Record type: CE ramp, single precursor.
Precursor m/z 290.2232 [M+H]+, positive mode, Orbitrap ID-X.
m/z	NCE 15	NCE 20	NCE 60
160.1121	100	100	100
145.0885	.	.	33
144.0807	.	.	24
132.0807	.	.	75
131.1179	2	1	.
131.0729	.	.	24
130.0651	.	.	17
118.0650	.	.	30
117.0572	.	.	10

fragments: 160.1121 C11H14N+; 145.0885 C10H11N+; 144.0807 C10H10N+; 132.0807 C9H10N+; 131.0729 C9H9N+; 130.0651 C9H8N+; 118.0650 C8H8N+
formula: C17H27N3O
smiles: CC(C)NC(=O)CCNC1CCCN(C)c2ccccc21
